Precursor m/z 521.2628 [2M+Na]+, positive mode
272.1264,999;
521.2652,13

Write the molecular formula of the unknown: C14H19NO3. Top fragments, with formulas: 272.1264 C14H19NNaO3+. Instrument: Bruker timsTOF Pro 2. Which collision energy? 20 eV. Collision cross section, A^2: 223.6.
